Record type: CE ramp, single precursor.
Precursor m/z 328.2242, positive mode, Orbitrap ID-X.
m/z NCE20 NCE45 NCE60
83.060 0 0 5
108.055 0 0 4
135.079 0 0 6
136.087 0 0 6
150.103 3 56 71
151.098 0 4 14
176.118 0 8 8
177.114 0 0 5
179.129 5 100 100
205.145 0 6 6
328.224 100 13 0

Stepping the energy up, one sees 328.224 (C17H26N7+) lose its lead to 179.129 (C9H15N4+).
Fragmented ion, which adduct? [M+H]+
Determine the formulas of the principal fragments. 179.129 C9H15N4+; 151.098 C7H11N4+; 150.103 C8H12N3+
Which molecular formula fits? C17H25N7
Translate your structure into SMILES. N(CC)c1cc(C)nc(N2CCN(c3ncc(CC)cn3)CC2)n1
What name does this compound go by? N-Ethyl-2-[4-(5-ethylpyrimidin-2-yl)piperazin-1-yl]-6-methylpyrimidin-4-amine
